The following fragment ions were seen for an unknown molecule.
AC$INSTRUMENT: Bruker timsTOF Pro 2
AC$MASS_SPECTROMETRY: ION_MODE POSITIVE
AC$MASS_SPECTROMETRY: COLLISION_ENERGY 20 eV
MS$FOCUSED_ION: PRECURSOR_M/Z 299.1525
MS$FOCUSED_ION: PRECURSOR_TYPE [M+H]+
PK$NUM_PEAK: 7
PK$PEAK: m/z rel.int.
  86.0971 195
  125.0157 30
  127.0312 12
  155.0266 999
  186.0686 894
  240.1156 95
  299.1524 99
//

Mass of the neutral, [M+H]+ basis: 299.1525 - 1.0073 = 298.1452 Da
Mass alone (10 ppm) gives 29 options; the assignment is C15H23ClN2O2, error +1.4 ppm, RDBE 5.
Candidate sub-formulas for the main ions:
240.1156 C13H19ClNO+, loss of C2H5NO
186.0686 C9H13ClNO+, loss of C6H11NO
155.0266 C8H8ClO+, loss of C7H16N2O
125.0157 C7H6Cl+, loss of C8H18N2O2; chlorobenzyl
86.0971 C5H12N+, loss of C10H12ClNO2
Which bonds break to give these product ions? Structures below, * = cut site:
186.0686 *N(C)Cc1cc(Cl)ccc1OC
155.0266 *Cc1cc(Cl)ccc1OC
125.0157 *Cc1cc(Cl)ccc1*
86.0971 *C(N)C(C)(C)C
These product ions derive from COc1ccc(Cl)cc1CN(C)C(=O)C(N)C(C)(C)C, molecular formula C15H23ClN2O2.
